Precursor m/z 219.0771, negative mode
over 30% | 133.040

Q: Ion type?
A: [M-H]-
Q: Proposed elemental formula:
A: C11H12N2O3
Q: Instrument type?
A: Orbitrap ID-X
Q: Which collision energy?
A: NCE 60
